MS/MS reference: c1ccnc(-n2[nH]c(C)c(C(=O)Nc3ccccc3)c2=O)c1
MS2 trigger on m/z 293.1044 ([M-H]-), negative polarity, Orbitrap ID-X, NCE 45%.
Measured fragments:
(80.014, 2) C4H2NO-
(92.050, 25) C6H6N-
(93.046, 5)
(147.056, 2)
(174.067, 100) C9H8N3O-
(293.105, 3) C16H13N4O2-
